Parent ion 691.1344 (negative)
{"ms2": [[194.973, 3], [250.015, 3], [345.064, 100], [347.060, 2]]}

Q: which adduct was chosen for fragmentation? [2M-H]-. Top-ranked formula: C13H13F3N4O2S. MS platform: Bruker timsTOF Pro 2. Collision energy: 40 eV. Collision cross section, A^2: 228.0.
